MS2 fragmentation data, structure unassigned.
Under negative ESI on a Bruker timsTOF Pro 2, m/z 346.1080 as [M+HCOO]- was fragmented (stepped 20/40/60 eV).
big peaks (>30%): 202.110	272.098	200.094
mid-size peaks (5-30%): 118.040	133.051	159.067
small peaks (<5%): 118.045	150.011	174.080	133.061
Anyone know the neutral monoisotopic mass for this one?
301.1110
Composition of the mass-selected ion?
C14H16N7O2S-
Main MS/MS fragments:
202.110 C10H12N5-; 200.094 C10H10N5-; 159.067 C8H7N4-; 150.011 C6H4N3S-; 133.051 C6H5N4-; 118.040 C6H4N3-
Calculated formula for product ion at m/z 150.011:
C6H4N3S-
Precursor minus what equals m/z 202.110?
C4H4N2O2S
Which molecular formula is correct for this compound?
C13H15N7S
How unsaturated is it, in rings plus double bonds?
10
Functional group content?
tertiary amine, aniline nitrogen, pyrrolidine, imidazole
Give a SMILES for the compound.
c1cn2nc(NC3CCN(Cc4csnn4)C3)ccc2n1
